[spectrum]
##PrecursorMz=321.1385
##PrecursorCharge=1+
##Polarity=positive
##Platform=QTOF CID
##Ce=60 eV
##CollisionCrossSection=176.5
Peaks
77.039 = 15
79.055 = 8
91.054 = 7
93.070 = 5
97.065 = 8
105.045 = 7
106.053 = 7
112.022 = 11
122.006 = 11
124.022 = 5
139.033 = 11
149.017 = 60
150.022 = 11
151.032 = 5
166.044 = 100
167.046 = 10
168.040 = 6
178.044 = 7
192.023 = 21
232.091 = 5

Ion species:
[M+H]+
What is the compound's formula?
C15H20N4O2S
SMILES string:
c1(NC(CC(N)=O)C2CCOCC2)ncnc2c(C)csc12
